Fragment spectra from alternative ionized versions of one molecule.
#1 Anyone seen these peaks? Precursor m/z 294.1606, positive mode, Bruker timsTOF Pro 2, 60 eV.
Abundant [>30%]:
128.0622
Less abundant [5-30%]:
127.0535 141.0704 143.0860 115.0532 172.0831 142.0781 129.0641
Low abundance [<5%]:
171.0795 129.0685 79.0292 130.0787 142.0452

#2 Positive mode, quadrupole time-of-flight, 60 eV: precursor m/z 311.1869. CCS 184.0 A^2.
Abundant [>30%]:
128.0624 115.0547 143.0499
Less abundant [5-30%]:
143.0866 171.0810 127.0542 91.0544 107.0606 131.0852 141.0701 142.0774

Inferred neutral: 310.1799 from 294.1606 as [M+H-NH3]+; 310.1796 from 311.1869 as [M+H]+
- Suggest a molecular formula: C18H22N4O
- What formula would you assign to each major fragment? from the [M+H]+ precursor, 171.0810 C12H11O+, 143.0866 C11H11+, 143.0499 C10H7O+, 128.0624 C10H8+, 115.0547 C9H7+
- Which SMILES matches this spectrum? NCC1CCCc2ccc(C(=O)NCc3cc(N)ccn3)cc21
